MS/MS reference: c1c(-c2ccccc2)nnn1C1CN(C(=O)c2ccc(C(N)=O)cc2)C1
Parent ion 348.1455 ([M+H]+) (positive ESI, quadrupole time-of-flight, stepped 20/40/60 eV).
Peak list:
S, above 30% of base peak: m/z 148.0401 [C8H6NO2+]
M, 5-30%: m/z 103.0185 [C7H3O+],120.0451 [C7H6NO+],203.0820 [C11H11N2O2+],331.1198 [C19H15N4O2+],348.1457 [C19H18N5O2+]
W, below 5%: m/z 75.0239 [C6H3+]
CCS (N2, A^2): 193.8
